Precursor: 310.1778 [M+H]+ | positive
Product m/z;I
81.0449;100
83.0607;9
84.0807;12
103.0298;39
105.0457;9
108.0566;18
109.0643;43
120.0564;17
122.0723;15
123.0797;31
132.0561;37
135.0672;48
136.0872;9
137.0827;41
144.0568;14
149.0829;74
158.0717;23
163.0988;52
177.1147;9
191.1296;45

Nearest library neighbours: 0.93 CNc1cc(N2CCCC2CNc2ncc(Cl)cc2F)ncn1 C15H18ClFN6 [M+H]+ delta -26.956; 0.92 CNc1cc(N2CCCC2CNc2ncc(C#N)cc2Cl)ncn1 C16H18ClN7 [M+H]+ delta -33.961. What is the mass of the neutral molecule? 309.1702. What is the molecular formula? C16H19N7. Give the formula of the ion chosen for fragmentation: C16H20N7+. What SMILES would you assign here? CNc1cc(N2CCCC2CNc2cccc(C#N)n2)ncn1. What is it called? 6-[({1-[6-(methylamino)pyrimidin-4-yl]pyrrolidin-2-yl}methyl)amino]pyridine-2-carbonitrile. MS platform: Bruker timsTOF Pro 2. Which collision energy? 60 eV. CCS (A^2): 170.7.
